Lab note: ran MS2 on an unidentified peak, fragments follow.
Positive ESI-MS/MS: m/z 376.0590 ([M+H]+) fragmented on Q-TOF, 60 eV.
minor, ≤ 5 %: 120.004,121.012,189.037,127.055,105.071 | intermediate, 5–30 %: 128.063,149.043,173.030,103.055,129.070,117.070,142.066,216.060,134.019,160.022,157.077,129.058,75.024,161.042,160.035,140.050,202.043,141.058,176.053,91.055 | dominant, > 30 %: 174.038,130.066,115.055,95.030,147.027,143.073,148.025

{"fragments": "202.043 C10H8N3S+, 117.070 C9H9+, 115.055 C9H7+, 95.030 C6H4F+", "formula": "C17H14FN3O2S2", "groups": "aniline nitrogen; sulfonamide; benzene ring; aryl fluoride", "smiles": "O=S(=O)(Nc1nnc(C2(c3ccccc3)CC2)s1)c1ccc(F)cc1"}
